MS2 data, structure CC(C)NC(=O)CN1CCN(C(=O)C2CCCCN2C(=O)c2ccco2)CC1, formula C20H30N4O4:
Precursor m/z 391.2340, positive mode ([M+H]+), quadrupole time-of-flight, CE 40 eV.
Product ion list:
ions = [(95.0133, 25, "C5H3O2+"), (178.0871, 100, "C10H12NO2+"), (206.0816, 8, "C11H12NO3+")]
CCS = 282.4
